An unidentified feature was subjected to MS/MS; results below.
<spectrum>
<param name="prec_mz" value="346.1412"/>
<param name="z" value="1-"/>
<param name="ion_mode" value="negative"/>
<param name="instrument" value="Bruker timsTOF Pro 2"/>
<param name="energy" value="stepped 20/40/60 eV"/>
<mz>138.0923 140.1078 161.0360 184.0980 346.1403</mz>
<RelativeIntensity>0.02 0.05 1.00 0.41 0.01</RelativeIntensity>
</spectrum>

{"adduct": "[M-H]-", "formula": "C17H21N3O5", "groups": "carboxylic acid, amide, benzene ring, pyrimidine", "smiles": "CCCCC(NC(=O)CCn1c(=O)[nH]c(=O)c2ccccc21)C(=O)O", "name": "2-[3-(2,4-dioxo-1,2,3,4-tetrahydroquinazolin-1-yl)propanamido]hexanoic acid"}
